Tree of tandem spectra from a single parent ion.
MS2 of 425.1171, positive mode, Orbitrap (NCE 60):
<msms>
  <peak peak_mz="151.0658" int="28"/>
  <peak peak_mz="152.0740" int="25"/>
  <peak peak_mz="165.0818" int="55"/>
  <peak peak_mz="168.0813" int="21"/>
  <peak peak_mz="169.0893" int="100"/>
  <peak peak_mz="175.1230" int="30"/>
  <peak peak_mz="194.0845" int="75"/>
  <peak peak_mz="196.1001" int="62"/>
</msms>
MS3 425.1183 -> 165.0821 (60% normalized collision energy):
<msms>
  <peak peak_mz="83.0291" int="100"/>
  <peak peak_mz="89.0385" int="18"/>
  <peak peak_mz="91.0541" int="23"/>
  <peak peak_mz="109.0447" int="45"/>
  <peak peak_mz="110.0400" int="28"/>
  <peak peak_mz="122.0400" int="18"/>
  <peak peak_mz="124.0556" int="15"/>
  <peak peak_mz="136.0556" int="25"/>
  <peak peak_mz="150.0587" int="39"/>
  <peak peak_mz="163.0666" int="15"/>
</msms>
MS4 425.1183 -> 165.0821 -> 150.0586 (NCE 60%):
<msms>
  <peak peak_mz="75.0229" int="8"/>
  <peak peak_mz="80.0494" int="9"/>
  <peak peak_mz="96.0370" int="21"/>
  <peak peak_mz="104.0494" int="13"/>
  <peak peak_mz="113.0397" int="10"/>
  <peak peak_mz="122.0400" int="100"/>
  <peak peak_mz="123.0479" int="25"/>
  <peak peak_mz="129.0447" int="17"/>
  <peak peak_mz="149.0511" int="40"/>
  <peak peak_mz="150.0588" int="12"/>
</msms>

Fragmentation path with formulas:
C19H22FN2O6S+ -(C10H12O6S)-> C9H10FN2+ -(CH3)-> C8H7FN2+
ADDUCT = [M+H]+
FORMULA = C19H21FN2O6S
SMILES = CCOc1ccc(S(=O)(=O)Nc2cc(F)cc(N3CCOCC3)c2)cc1C(=O)O
